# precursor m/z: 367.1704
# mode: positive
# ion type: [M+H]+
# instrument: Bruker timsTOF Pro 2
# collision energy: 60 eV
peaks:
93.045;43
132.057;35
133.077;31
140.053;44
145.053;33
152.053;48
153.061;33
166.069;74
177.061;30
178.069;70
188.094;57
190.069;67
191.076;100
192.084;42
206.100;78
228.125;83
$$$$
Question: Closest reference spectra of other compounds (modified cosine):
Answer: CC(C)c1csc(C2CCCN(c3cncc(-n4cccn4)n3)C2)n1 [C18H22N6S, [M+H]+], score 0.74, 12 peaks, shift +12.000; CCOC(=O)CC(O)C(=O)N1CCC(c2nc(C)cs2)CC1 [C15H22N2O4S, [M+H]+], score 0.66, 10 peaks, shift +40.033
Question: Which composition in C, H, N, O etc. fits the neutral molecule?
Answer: C19H22N6S
Question: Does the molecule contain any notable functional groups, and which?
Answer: piperidine, pyrazole, thiazole
Question: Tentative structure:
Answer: c1cnn(-c2cncc(N3CCCC(c4nc5c(s4)CCCC5)C3)n2)c1
